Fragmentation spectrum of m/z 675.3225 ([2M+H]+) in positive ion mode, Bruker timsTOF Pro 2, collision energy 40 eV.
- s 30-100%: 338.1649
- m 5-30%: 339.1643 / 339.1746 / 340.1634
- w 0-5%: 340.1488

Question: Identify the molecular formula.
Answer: C15H23N5O2S
